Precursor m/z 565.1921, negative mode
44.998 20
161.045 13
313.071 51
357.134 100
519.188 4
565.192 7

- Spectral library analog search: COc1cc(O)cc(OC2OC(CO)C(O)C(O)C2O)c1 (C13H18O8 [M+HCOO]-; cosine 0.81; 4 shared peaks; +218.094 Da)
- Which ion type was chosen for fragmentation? [M+HCOO]-
- Monoisotopic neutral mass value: 520.1945
- Formulas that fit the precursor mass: C26H32O11 (-1.1 ppm), C21H34F5N2O3PS (-1.7 ppm), C19H29F5N4O7 (-3.4 ppm), C27H28N4O7 (-3.7 ppm), C18H24F4N10O4 (+4.0 ppm); 208 CHNOPSFCl formulas within 5 ppm
- Which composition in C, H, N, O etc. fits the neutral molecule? C26H32O11
- Calculated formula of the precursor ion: C27H33O13-
- Which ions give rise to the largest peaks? 357.134 C20H21O6-; 161.045 C6H9O5-; 44.998 CHO2-
- How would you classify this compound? Lignan glycosides
- Anyone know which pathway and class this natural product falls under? Shikimates and Phenylpropanoids / Lignans
- Which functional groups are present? phenol; alcohol; methoxy; glycoside; benzene ring
- Report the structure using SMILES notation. COc1cc(C2OCC3C(c4ccc(OC5OC(CO)C(O)C(O)C5O)c(OC)c4)OCC23)ccc1O
- Assigned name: Epipinoresinol-4'-O-|A-D-glucoside
- Taxonomic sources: Cistanche tubulosa, Cistanche phelypaea, Balanophora japonica and others
- Which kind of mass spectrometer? Orbitrap ID-X
- Energy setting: 15% (normalized)
